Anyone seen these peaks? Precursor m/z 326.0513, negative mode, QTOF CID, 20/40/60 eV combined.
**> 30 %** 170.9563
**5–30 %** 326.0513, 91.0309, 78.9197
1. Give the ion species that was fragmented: [M-H]-
2. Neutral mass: 327.0582
3. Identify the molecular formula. C13H18BrN3O2
4. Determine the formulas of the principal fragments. 170.9563 C5H4BrN2-; 91.0309 C5H3N2-; 78.9197 Br-
5. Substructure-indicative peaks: 78.9197 = bromide
6. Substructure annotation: urea, pyridine, aryl bromide
7. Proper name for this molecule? 1-(3-bromopyridin-4-yl)-3-(2,2-dimethyloxan-4-yl)urea
8. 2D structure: CC1(C)CC(NC(=O)Nc2ccncc2Br)CCO1
